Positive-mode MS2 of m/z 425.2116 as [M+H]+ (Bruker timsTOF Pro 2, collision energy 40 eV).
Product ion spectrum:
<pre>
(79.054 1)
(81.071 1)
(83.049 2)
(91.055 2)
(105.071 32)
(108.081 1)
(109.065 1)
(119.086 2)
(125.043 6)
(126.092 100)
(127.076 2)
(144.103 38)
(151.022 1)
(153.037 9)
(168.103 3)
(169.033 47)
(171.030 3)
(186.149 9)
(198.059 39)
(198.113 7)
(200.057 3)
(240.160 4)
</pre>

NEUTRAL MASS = 424.2032
FRAGMENTS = 198.113 C10H16NO3+; 198.059 C9H12NO2S+; 186.149 C10H20NO2+; 169.033 C8H9O2S+; 153.037 C8H9OS+; 144.103 C7H14NO2+; 126.092 C7H12NO+; 105.071 C8H9+
FORMULA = C21H32N2O5S
RDBE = 7
GROUPS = ester, amide, sulfonamide, benzene ring, piperidine
SMILES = c1cc(C)cc(S(=O)(=O)NCCC(=O)N2CCCC(CC(=O)OC(C)C)C2)c1C
